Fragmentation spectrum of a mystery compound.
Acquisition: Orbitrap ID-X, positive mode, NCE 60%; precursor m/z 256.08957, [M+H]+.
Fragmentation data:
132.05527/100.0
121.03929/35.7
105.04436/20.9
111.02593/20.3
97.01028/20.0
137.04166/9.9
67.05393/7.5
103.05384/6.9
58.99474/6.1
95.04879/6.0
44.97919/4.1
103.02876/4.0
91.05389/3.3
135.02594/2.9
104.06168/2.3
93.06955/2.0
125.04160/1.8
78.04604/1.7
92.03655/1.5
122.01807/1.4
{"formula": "C14H13N3S", "smiles": "CC1c2ccsc2CCN1c1ccc(C#N)cn1"}
